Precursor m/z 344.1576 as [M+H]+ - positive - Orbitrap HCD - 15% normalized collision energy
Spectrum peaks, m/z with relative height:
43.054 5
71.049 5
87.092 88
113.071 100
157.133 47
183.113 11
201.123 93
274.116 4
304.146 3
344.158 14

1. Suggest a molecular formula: C16H20F3N3O2
2. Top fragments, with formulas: 183.113 C9H15N2O2+, 157.133 C8H17N2O+, 113.071 C5H9N2O+, 87.092 C4H11N2+, 71.049 C4H7O+
3. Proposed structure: FC(F)(F)c1ccccc1NC(=O)N1CCN(C(=O)C(C)C)CC1
